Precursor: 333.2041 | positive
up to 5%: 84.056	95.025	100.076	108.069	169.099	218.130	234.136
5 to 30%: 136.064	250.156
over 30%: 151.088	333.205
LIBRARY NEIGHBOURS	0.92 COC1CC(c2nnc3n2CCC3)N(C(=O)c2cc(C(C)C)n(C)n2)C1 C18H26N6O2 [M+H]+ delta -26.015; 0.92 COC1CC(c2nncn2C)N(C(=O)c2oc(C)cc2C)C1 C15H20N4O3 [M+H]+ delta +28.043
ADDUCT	[M+H]+
NEUTRAL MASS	332.1961
CANDIDATE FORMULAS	C16H24N6O2 (+2.3 ppm), C16H32N2OS2 (+3.7 ppm), C10H26F2N6O4 (-4.6 ppm); 28 CHNOPSFCl formulas within 10 ppm
FORMULA	C16H24N6O2
FRAGMENTS	250.156 C13H20N3O2+, 151.088 C8H11N2O+, 108.069 C6H8N2+, 100.076 C5H10NO+
GROUPS	amide, methoxy, pyrrolidine, pyrazole
SMILES	O=C(c1cc(C(C)(C)C)n[nH]1)N1CC(OC)CC1c1nncn1C
INSTRUMENT	Bruker timsTOF Pro 2
COLLISION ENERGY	20/40/60 eV combined
CCS	186.9
